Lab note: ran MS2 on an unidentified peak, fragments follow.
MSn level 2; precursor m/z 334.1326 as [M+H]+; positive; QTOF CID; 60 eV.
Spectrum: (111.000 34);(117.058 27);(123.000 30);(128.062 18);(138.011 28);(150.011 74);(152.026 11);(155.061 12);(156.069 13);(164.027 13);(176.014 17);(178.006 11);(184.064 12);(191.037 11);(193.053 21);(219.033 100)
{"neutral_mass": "333.1244", "formula": "C17H20ClN3O2", "groups": "amide; benzene ring; pyrazole; aryl chloride", "smiles": "Cc1nn(-c2ccc(Cl)cc2)cc1C(=O)NC1(C)CCOCC1"}
